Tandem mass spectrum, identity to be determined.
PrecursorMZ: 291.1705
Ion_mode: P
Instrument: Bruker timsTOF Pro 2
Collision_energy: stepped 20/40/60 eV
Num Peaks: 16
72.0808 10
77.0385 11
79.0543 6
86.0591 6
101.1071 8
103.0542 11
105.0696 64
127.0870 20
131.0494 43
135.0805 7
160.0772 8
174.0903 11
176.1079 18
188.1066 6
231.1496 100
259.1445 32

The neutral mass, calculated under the [M+H]+ assumption, is 291.1705 - 1.0073 = 290.1632 Da.
15 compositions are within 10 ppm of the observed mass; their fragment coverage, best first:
C16H22N2O3 +0.6 ppm, 100%
C12H18N8O +9.9 ppm, 100%
C14H19FN6 -7.9 ppm, 89%
C9H19FN8O2 +5.9 ppm, 85%
C10H23N6O2P +4.2 ppm, 83%
Candidates C16H22N2O3 and C12H18N8O share identical fragment coverage; final call C16H22N2O3 (+0.6 ppm, RDBE 7).
Fragments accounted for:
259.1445 C15H19N2O2+, loss of methanol (CH4O)
231.1496 C14H19N2O+, loss of C2H4O2
176.1079 C11H14NO+, loss of C5H9NO2
174.0903 C11H12NO+, loss of C5H11NO2
131.0494 C9H7O+, loss of C7H16N2O2
127.0870 C6H11N2O+, loss of C10H12O2
105.0696 C8H9+, loss of C8H14N2O3
Observed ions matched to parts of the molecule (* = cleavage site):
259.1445 *Cc1cccc(CC(=O)N2CCCNC(=O)C2C)c1
131.0494 *Cc1cccc(CC(*)=O)c1
127.0870 *N1CCCNC(=O)C1C
105.0696 *Cc1cccc(C*)c1
Identification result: 4-{2-[3-(methoxymethyl)phenyl]acetyl}-3-methyl-1,4-diazepan-2-one (C16H22N2O3) with SMILES COCc1cccc(CC(=O)N2CCCNC(=O)C2C)c1.
